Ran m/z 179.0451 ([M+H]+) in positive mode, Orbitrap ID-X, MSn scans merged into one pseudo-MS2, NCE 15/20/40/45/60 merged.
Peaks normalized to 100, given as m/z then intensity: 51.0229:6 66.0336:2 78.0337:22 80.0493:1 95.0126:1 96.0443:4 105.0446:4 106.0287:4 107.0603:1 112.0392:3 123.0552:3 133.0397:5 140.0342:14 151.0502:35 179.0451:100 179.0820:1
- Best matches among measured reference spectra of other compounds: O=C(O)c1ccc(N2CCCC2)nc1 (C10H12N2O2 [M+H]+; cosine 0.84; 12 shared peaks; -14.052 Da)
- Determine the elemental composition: C8H6N2O3
- What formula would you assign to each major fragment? 151.0502 C7H7N2O2+; 133.0397 C7H5N2O+; 105.0446 C6H5N2+
- Calc. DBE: 7
- Compound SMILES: O=C(O)c1ccc2nc(O)cn2c1
